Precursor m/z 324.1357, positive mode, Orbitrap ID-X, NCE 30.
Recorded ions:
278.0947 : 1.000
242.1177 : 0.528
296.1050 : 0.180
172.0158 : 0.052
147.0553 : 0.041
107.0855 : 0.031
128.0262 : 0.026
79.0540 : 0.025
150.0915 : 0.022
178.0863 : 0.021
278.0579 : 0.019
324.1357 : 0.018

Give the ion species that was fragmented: [M+H]+
Molecular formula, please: C17H22ClNO3
Best-matching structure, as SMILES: CCOC(=O)c1ccc(Cl)c(NC(=O)CCC2CCCC2)c1
